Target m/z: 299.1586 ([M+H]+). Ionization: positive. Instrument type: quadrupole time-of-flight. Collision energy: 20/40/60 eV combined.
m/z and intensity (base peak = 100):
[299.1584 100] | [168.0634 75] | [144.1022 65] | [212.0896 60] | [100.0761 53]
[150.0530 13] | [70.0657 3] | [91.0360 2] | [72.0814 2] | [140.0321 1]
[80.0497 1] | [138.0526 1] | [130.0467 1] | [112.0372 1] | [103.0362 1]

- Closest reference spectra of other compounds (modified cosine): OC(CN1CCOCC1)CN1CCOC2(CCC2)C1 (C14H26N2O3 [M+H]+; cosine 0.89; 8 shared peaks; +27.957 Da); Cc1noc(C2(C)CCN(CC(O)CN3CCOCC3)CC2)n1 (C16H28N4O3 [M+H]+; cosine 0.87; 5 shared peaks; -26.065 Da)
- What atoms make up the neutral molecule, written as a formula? C12H21F3N2O3
- Can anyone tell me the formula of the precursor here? C12H22F3N2O3+
- Major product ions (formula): 212.0896 C8H13F3NO2+, 168.0634 C6H9F3NO+, 150.0530 C6H7F3N+, 144.1022 C7H14NO2+, 100.0761 C5H10NO+
- What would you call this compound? 1-[2-hydroxy-3-(morpholin-4-yl)propyl]-3-(trifluoromethyl)pyrrolidin-3-ol
- Canonical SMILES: OC(CN1CCOCC1)CN1CCC(O)(C(F)(F)F)C1
